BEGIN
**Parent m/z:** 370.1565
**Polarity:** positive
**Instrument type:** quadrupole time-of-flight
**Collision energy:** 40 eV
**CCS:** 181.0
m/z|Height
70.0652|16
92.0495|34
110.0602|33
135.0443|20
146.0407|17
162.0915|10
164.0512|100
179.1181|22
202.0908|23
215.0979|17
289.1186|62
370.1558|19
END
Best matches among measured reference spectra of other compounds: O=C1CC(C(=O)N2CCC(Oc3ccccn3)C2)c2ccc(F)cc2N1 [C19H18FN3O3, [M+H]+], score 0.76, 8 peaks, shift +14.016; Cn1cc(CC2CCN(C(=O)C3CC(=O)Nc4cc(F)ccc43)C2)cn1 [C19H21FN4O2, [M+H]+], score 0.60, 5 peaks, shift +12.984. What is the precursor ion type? [M+H]+. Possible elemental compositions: C20H20FN3O3 (+1.0 ppm), C13H28N3O5PS (+1.3 ppm), C11H24ClN7O5 (-9.5 ppm); 78 CHNOPSFCl formulas within 10 ppm. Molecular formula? C20H20FN3O3. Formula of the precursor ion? C20H21FN3O3+. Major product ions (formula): 215.0979 C13H12FN2+, 202.0908 C12H11FN2+, 179.1181 C10H15N2O+, 164.0512 C9H7FNO+, 146.0407 C9H5FN+, 135.0443 C8H7O2+, 110.0602 C6H8NO+, 92.0495 C6H6N+. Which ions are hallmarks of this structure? 70.0652 = pyrrolinium (proline/pyrrolidine immonium). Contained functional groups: amide, lactam, benzene ring, pyridine, pyrrolidine, aryl fluoride. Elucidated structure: c1ccc(COC2CCN(C(=O)C3CC(=O)Nc4cc(F)ccc43)C2)nc1. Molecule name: 7-fluoro-4-{3-[(pyridin-2-yl)methoxy]pyrrolidine-1-carbonyl}-1,2,3,4-tetrahydroquinolin-2-one.
